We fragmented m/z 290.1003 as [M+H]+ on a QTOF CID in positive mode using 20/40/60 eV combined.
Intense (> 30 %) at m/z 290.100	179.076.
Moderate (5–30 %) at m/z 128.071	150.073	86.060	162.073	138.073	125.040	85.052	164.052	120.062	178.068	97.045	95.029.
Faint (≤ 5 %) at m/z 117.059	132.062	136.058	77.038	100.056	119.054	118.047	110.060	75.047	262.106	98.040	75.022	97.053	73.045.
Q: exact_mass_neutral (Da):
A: 289.0926
Q: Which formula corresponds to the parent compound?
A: C13H14F3NO3
Q: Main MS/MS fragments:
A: 179.076 C7H11F2NO2+, 162.073 C7H10F2NO+, 150.073 C6H10F2NO+, 128.071 C6H10NO2+, 86.060 C4H8NO+
Q: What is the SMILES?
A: O=C(COc1ccccc1F)N1CCC(O)(C(F)F)C1
